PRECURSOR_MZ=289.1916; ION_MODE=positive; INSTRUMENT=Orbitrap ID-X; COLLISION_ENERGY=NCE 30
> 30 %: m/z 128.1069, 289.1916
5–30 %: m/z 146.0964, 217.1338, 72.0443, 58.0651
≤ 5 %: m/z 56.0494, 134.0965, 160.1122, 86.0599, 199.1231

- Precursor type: [M+H]+
- What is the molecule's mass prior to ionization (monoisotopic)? 288.1838
- Which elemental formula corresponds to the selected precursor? C17H25N2O2+
- List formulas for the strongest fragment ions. 217.1338 C13H17N2O+; 146.0964 C10H12N+; 128.1069 C7H14NO+
- Give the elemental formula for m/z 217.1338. C13H17N2O+
- Going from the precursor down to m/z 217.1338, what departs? C4H8O
- Which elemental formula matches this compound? C17H24N2O2
- In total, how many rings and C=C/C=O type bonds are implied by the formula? 7
- Anyone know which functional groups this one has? amide, tertiary amine, benzene ring, morpholine
- Predicted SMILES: CC1(C)COCCN1CC(=O)Nc1ccc2c(c1)CCC2
